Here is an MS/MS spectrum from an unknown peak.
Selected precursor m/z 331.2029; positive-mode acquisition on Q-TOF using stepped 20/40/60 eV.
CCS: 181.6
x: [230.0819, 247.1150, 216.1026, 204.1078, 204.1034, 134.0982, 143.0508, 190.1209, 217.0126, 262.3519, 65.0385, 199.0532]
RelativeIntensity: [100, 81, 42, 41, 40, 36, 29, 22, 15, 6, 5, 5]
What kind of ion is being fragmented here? [M+H]+. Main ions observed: 230.0819 C13H12NO3+; 216.1026 C13H14NO2+; 204.1034 C12H14NO2+; 143.0508 C10H7O+; 134.0982 C9H12N+; 65.0385 C5H5+. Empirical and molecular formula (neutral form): C19H26N2O3. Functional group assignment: methoxy; urea; benzene ring. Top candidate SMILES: COCC(NC(=O)N1Cc2ccc(OC)cc2C2(CC2)C1)C1CC1.
